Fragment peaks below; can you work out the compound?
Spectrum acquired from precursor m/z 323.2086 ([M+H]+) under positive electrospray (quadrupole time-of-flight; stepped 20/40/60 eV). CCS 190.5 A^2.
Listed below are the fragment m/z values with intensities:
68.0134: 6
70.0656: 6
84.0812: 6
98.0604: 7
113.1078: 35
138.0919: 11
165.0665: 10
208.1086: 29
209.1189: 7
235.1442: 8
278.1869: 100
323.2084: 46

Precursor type [M+H]+; M(neutral) = 323.2086 - 1.0073 = 322.2013 Da.
10 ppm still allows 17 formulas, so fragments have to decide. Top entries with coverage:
C9H26N10OS +0.5 ppm, 100%
C16H26N4O3 +2.6 ppm, 100%
C9H23FN10O2 +7.4 ppm, 93%
Equal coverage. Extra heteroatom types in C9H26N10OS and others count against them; C16H26N4O3 stands (+2.6 ppm, RDBE 6).
What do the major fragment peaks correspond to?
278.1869 C15H24N3O2+, loss of formamide (or NH3 + CO) (CH3NO)
208.1086 C10H14N3O2+, loss of C6H13NO
165.0665 C8H9N2O2+, loss of C8H18N2O
138.0919 C8H12NO+, loss of C8H15N3O2
113.1078 C6H13N2+, loss of C10H14N2O3
Fragment-to-structure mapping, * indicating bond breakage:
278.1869 *C(C)N1CCN(C(=O)c2cc(C(CC)CC)no2)CC1
208.1086 *c1cc(C(=O)N2CCN(C(*)C)CC2)on1
138.0919 *c1cc(C(CC)CC)no1
113.1078 *C(C)N1CCN(*)CC1
Match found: C16H26N4O3 / CCC(CC)c1cc(C(=O)N2CCN(C(C)C(N)=O)CC2)on1
